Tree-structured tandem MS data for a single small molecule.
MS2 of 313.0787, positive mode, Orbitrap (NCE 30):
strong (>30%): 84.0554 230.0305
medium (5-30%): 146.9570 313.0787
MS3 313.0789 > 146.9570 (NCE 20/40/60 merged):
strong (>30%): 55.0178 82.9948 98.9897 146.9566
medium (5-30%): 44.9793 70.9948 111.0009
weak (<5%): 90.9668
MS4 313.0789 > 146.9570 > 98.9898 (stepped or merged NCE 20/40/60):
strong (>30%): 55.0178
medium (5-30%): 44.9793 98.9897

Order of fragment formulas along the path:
C12H17N4O2S2+ -(C8H14N4)-> C4H3O2S2+ -(OS)-> C4H3OS+
1. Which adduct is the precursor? [M+H]+
2. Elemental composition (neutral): C12H16N4O2S2
3. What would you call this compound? 2-(4-METHYL-4H-1,2,4-TRIAZOL-3-YL)-1-(THIOPHENE-2-SULFONYL)PIPERIDINE
4. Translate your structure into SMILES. c1(C2CCCCN2S(=O)(=O)c2cccs2)nncn1C
